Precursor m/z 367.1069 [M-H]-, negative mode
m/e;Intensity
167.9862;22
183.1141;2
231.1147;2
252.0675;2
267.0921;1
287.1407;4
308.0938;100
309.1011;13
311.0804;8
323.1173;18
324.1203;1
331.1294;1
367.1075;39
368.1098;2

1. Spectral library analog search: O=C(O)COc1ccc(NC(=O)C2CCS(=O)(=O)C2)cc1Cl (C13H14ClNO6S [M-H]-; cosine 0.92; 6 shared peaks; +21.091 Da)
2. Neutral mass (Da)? 368.1139
3. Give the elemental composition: C17H21ClN2O5
4. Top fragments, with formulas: 323.1173 C16H20ClN2O3-, 311.0804 C14H16ClN2O4-, 308.0938 C15H17ClN2O3-, 287.1407 C16H19N2O3-, 167.9862 C7H3ClNO2-
5. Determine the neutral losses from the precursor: CO2 (carbon dioxide) to 323.1173
6. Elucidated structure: CCC(=O)N1CCCCC1C(=O)Nc1ccc(OCC(=O)O)c(Cl)c1
7. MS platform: Bruker timsTOF Pro 2
8. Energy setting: 20 eV
9. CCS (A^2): 191.1
